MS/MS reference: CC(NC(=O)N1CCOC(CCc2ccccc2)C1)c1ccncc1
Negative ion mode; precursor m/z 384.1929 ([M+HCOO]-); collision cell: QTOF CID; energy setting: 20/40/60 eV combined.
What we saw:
BEGIN PEAKS
(133.065,0.202),
(147.057,0.171),
(190.123,0.039),
(338.188,1.000),
(339.196,0.129)
END PEAKS
Ion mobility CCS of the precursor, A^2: 197.3
